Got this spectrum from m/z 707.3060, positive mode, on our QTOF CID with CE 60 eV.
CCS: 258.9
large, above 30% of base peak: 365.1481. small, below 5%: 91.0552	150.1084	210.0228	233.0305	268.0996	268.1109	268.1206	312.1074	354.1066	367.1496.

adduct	[2M+Na]+
formula	C19H22N2O4
smiles	COCc1cc(C2CN(C(=O)C3CC3c3ccccc3OC)C2)no1
